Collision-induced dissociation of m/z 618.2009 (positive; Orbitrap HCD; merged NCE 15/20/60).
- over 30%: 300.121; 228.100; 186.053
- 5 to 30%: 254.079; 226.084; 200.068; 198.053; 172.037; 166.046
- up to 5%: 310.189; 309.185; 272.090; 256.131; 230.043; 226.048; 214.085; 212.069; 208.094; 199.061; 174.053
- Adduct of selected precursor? [M+NH4]+
- Molecular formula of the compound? C26H25F9N2O4
- So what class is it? Hydroquinolines
- SMILES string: CCOC(=O)N1c2ccc(C(F)(F)F)cc2C(N(Cc2cc(C(F)(F)F)cc(C(F)(F)F)c2)C(=O)OC)CC1CC
- Identity: Torcetrapib
